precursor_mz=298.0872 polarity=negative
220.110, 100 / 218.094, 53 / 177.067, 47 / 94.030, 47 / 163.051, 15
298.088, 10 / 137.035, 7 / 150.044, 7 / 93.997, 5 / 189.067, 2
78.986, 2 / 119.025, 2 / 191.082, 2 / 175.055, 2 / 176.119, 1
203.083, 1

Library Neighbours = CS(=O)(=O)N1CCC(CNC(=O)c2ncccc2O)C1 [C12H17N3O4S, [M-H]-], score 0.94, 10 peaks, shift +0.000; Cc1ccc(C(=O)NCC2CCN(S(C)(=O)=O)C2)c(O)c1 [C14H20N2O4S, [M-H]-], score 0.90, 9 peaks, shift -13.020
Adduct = [M-H]-
Neutral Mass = 299.0940
Formula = C12H17N3O4S
Fragments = 220.110 C11H14N3O2-, 218.094 C11H12N3O2-, 177.067 C9H9N2O2-
Smiles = c1ccc(C(=O)NCC2CCN(S(C)(=O)=O)C2)c(O)n1
Instrument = Bruker timsTOF Pro 2
Collision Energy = 40 eV
Ccs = 163.0
